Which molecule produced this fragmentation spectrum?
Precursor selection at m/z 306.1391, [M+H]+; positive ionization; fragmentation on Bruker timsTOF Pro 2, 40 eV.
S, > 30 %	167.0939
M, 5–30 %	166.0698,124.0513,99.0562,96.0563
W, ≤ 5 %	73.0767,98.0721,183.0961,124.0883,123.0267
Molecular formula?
C14H19N5OS
Any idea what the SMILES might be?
c1c(NC(=O)NCCN2CCc3sccc3C2)cnn1C
